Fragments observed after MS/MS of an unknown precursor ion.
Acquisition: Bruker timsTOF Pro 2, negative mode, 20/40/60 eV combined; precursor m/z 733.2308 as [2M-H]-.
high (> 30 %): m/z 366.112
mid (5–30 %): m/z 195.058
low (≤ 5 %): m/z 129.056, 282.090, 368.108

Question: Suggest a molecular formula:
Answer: C18H22ClNO5
Question: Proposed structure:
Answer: O=C(O)CC1CN(C(=O)C2(c3cccc(Cl)c3)CCOCC2)CCO1
Question: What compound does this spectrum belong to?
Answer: 2-{4-[4-(3-chlorophenyl)oxane-4-carbonyl]morpholin-2-yl}acetic acid
